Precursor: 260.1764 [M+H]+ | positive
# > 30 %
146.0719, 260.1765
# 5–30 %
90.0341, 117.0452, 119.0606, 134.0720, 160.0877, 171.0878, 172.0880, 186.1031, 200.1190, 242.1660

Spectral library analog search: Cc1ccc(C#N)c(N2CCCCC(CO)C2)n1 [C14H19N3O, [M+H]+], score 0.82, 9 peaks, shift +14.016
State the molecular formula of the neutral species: C15H21N3O
What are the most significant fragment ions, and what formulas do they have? 242.1660 C15H20N3+, 172.0880 C10H10N3+, 160.0877 C9H10N3+, 146.0719 C8H8N3+, 117.0452 C7H5N2+
Neutral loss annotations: H2O (water) to 242.1660
Structure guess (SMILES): Cc1ccnc(N2CCC(CO)(C(C)C)C2)c1C#N
Instrument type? Bruker timsTOF Pro 2
Which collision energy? 20/40/60 eV combined
Collision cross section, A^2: 161.1
